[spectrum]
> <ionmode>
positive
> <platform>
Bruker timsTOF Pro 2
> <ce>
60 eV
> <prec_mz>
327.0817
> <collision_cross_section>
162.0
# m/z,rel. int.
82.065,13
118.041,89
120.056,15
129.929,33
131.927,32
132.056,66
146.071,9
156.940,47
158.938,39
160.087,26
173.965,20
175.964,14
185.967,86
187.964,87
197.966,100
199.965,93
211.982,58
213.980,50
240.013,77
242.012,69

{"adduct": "[M+H]+", "formula": "C13H19BrN4O", "neutral_losses": "C4H9NO (morpholine) to 240.013", "smiles": "Brc1cncnc1N1CCCC1CN1CCOCC1"}
